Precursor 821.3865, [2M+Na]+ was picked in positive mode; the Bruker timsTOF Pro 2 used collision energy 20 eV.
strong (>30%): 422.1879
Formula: C22H29N3O2S
